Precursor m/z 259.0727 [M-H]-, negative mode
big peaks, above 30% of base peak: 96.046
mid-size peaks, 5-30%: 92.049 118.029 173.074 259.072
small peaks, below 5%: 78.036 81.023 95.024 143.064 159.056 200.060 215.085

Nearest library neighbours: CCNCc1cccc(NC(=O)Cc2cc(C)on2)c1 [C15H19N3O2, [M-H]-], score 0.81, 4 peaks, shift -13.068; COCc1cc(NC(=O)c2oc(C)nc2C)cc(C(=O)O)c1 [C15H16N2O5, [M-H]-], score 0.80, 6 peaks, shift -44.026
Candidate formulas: C13H12N2O4 (+1.0 ppm), C8H15F3N2O2S (-2.5 ppm), C10H16ClF3O2 (+3.4 ppm), C8H13ClN6O2 (+4.3 ppm), C10H19ClF2OS (-5.2 ppm); 28 CHNOPSFCl formulas within 10 ppm
Composition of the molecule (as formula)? C13H12N2O4
Ion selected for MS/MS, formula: C13H11N2O4-
MS2 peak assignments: 215.085 C12H11N2O2-; 200.060 C11H8N2O2-; 173.074 C10H9N2O-; 118.029 C7H4NO-; 96.046 C5H6NO-; 95.024 C4H3N2O-; 81.023 C4H3NO-; 78.036 C5H4N-
Structure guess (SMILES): Cc1cc(CC(=O)Nc2cccc(C(=O)O)c2)no1
Structure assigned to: 3-[2-(5-methyl-1,2-oxazol-3-yl)acetamido]benzoic acid
Instrument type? Bruker timsTOF Pro 2
Collision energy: stepped 20/40/60 eV
Collision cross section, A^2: 168.9
